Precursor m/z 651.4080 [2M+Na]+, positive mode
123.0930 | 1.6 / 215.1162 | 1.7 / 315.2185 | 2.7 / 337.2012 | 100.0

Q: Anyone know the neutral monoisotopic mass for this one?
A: 314.2107
Q: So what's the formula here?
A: C18H26N4O
Q: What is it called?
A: 3-[1-(1,3-dimethyl-1H-pyrazol-4-yl)ethyl]-1-[1-(3,5-dimethylphenyl)ethyl]urea
Q: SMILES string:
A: Cc1cc(C)cc(C(C)NC(=O)NC(C)c2cn(C)nc2C)c1
Q: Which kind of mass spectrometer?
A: Bruker timsTOF Pro 2
Q: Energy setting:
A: 20/40/60 eV combined
Q: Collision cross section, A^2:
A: 254.2
